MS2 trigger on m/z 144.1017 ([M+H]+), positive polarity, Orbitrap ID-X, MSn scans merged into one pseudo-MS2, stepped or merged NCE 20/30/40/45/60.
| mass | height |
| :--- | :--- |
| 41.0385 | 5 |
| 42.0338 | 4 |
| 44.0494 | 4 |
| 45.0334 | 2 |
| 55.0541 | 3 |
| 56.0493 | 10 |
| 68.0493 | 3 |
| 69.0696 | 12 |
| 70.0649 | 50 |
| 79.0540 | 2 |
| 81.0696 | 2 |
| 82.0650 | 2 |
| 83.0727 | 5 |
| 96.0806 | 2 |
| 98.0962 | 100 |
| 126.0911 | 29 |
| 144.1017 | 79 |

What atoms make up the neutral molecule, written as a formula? C7H13NO2
Major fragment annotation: 126.0911 C7H12NO+; 98.0962 C6H12N+; 83.0727 C5H9N+; 70.0649 C4H8N+; 69.0696 C5H9+; 56.0493 C3H6N+; 42.0338 C2H4N+; 41.0385 C3H5+
What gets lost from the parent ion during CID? H2O (water) to 126.0911, CH2O2 (formic acid (or H2O + CO)) to 98.0962
Predicted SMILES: CC1(C(=O)O)CCCNC1
Compound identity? 3-Methylpiperidine-3-carboxylic acid
